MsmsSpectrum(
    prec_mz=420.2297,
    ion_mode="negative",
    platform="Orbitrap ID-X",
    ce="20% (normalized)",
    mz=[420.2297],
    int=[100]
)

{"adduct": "[M-H]-", "neutral_mass": "421.2365", "formula": "C25H31N3O3"}
